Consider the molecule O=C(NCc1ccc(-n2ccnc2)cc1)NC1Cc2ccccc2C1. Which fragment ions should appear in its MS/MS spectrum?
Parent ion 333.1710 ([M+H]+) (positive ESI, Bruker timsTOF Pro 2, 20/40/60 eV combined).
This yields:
strong (>30%): 333.1725 [C20H21N4O+] 200.0831 [C11H10N3O+]
medium (5-30%): 174.1039 [C10H12N3+] 158.0850 [C10H10N2+] 157.0774 [C10H9N2+] 130.0662 [C9H8N+]
weak (<5%): 145.0770 [C9H9N2+] 144.0692 [C9H8N2+]
CCS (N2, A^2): 197.6
